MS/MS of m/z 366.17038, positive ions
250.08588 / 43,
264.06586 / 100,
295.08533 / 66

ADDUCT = [M+H-H2O]+
FORMULA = C22H25NO5
CLASS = Phenylquinolines
SMILES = COc1ccc(C2(O)c3c(ccc(CC=C(C)C)c3O)NC(=O)C2OC)cc1
NAME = peniprequinolone
REPORTED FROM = Penicillium simplicissimum, Penicillium janczewskii, Penicillium aurantiogriseum, among others
INSTRUMENT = Orbitrap ID-X
COLLISION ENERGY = NCE 60
